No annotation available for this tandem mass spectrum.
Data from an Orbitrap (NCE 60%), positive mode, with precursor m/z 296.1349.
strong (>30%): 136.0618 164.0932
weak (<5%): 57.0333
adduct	[M+H]+
neutral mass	295.1281
neutral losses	C5H8O4 (an anhydropentose) to 164.0932
diagnostic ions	136.0618 = protonated adenine
formula	C12H17N5O4
smiles	CCNc1ncnc2c1ncn2C1OC(CO)C(O)C1O
name	n6-ethyladenosine
